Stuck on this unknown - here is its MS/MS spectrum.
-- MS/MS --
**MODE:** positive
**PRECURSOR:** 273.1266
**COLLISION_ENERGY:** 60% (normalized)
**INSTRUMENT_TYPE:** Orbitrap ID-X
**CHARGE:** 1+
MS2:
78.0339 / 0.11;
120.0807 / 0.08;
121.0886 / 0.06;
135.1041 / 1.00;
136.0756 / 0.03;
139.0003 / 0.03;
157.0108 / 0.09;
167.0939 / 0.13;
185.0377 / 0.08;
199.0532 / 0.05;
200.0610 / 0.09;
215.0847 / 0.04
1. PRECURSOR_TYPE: [M+H]+
2. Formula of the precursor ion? C12H21N2O3S+
3. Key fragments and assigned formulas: 200.0610 C8H12N2O2S+, 135.1041 C9H13N+, 78.0339 C5H4N+
4. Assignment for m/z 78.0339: C5H4N+
5. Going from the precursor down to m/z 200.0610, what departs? C4H9O
6. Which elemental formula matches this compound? C12H20N2O3S
7. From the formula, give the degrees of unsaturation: 4
8. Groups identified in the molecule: alcohol, sulfonamide, pyridine
9. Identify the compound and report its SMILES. CC(O)CNS(=O)(=O)c1ccc(C(C)(C)C)nc1
